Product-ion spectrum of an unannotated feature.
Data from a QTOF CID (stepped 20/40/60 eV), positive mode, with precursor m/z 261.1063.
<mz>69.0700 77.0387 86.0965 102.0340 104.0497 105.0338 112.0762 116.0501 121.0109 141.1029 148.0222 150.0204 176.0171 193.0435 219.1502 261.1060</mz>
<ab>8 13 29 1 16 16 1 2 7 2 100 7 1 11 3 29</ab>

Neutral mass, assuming [M+H]+: 261.1063 - 1.0073 = 260.0990 Da.
Got 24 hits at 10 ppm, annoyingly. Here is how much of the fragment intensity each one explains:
C11H17FN2O2S -1.7 ppm, 43%
C8H15F3N2O4 +2.4 ppm, 69%
C14H16N2OS +2.7 ppm, 96%
C7H13FN8S +8.6 ppm, 80%
Assigned: C14H16N2OS; ppm error +2.7; rings + double bonds 8.
MS2 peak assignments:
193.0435 C9H9N2OS+, loss of C5H8
148.0222 C8H6NS+, loss of C6H11NO
121.0109 C7H5S+, loss of C7H12N2O
104.0497 C7H6N+, loss of C7H11NOS
86.0965 C5H12N+, loss of C9H5NOS
77.0387 C6H5+, loss of C8H12N2OS; phenyl
69.0700 C5H9+, loss of C9H8N2OS
What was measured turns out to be N#Cc1ccccc1SCC(=O)NCC1CCC1, i.e. C14H16N2OS.
